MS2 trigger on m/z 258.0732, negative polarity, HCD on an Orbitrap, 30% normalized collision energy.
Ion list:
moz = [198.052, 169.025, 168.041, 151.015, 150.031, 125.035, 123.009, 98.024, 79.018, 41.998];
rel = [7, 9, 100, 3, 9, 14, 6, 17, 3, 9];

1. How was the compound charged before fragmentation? [M-H]-
2. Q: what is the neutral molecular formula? C9H13N3O6
3. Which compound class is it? 3-ribofuranosylpyrazoles
4. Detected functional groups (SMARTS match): amide, phenol, alcohol, pyrazole
5. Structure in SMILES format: OC1C(CO)OC(c2[nH]nc(C(N)=O)c2O)C1O
6. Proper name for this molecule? Pyrazofurin
7. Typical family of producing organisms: Streptomycetaceae
